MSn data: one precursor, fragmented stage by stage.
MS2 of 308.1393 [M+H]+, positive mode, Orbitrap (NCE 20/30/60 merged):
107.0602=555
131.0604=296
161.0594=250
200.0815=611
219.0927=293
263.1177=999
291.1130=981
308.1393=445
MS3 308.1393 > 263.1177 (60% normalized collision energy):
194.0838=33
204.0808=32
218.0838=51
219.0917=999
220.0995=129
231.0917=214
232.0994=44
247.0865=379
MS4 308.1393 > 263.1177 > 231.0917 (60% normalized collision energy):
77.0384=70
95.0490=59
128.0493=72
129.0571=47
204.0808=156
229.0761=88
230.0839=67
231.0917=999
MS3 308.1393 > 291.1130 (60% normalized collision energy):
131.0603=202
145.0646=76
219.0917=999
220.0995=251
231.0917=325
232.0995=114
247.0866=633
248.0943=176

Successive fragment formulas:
C18H18N3O2+ -(CH3NO)-> C17H15N2O+ -(CH4O)-> C16H11N2+
C18H18N3O2+ -(H3N)-> C18H15N2O2+
What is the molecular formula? C18H17N3O2. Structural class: Organoheterocyclic compounds > Benzodiazepines. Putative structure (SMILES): COc1ccc(C2Nc3ccccc3NC3=C2C(=O)NC3)cc1.
